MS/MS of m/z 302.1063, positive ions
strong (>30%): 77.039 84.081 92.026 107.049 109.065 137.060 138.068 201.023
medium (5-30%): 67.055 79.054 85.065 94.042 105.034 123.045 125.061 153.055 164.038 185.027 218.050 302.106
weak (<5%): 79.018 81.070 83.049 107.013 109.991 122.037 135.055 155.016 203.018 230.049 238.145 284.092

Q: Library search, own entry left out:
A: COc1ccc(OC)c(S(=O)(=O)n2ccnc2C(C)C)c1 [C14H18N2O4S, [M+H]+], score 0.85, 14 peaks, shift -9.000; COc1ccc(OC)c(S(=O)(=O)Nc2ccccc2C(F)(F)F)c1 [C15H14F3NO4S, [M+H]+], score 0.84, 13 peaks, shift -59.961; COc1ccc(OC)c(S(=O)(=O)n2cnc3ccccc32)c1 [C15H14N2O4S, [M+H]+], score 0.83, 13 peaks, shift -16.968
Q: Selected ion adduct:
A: [M+H]+
Q: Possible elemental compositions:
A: C13H19NO5S (+2.1 ppm), C10H18ClF2N3O3 (-4.8 ppm), C11H22ClFNO3P (-6.5 ppm); 36 CHNOPSFCl formulas within 10 ppm
Q: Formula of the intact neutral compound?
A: C13H19NO5S
Q: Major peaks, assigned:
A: 201.023 C8H9O4S+, 138.068 C8H10O2+, 109.065 C7H9O+, 92.026 C6H4O+, 77.039 C6H5+
Q: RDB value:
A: 5
Q: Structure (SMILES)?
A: O1CCCC1CNS(=O)(=O)c1cc(OC)ccc1OC
Q: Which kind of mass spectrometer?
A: Bruker timsTOF Pro 2
Q: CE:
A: stepped 20/40/60 eV
Q: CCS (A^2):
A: 163.9
